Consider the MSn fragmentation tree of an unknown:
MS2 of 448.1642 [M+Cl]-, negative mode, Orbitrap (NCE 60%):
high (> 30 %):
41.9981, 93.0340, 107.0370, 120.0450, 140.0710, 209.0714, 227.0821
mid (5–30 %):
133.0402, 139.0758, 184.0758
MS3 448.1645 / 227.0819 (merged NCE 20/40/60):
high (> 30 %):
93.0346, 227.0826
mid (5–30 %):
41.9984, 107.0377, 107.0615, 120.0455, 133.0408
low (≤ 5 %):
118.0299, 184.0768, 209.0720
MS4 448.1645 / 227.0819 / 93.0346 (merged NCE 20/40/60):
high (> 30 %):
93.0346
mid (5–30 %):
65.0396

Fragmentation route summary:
C22H27ClN3O5-, minus C9H16ClNO3 gives C13H11N2O2-, minus C7H6N2O gives C6H5O-
FORMULA	C22H27N3O5
SMILES	NC(=O)c1ccccc1Oc1ccc(NC(=O)NC(CCO)C2CCOCC2)cc1
